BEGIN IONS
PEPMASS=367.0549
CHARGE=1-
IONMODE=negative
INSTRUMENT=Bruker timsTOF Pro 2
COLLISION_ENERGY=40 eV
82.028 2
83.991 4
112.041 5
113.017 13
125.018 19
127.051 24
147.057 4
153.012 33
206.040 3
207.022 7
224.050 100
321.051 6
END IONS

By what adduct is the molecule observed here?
[M+HCOO]-
Deduce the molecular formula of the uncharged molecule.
C13H14N4O2S2
Please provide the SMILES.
O=C(NCc1cscn1)C1CC1C(=O)NCc1cscn1
